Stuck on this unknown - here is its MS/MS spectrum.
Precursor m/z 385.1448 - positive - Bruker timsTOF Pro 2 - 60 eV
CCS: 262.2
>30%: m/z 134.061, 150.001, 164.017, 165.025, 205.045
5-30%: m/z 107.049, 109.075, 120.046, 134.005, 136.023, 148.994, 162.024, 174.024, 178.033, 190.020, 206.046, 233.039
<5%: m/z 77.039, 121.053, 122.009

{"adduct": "[M+H]+", "formula": "C18H20N6O2S", "groups": "amide; methoxy; aniline nitrogen; benzene ring; pyrrolidine; thiazole", "smiles": "n1(C)cnnc1C1CCCN1C(=O)c1csc(Nc2ccc(OC)cc2)n1", "name": "N-(4-methoxyphenyl)-4-[2-(4-methyl-4H-1,2,4-triazol-3-yl)pyrrolidine-1-carbonyl]-1,3-thiazol-2-amine"}
